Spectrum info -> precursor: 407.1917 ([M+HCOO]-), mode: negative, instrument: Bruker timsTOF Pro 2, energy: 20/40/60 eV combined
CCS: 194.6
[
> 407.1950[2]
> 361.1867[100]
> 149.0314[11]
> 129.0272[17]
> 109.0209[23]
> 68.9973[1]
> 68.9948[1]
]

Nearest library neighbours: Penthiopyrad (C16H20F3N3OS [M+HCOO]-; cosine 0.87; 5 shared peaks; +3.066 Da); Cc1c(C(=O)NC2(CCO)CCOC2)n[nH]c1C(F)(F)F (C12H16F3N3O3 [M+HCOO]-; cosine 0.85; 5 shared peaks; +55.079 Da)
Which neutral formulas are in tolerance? C16H25F3N4O2 (+1.5 ppm), C13H26F4N4O3 (-1.7 ppm), C11H28F2N6O3S (+6.4 ppm), C14H27FN6O2S (+9.6 ppm); 46 CHNOPSFCl formulas within 10 ppm
Anyone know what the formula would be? C16H25F3N4O2
RDBE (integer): 5
Proposed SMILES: O=C(NCC(CC(C)C)N1CCOCC1)c1cnn(CC(F)(F)F)c1
